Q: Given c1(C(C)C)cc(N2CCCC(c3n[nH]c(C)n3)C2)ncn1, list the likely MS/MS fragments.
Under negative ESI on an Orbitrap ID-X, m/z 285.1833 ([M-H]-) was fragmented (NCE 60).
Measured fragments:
strong (>30%): 95.0483 136.0874
medium (5-30%): 96.0562 108.0563 121.0640
weak (<5%): 41.0140 132.0561 134.0720 148.0872 269.1518 285.1828
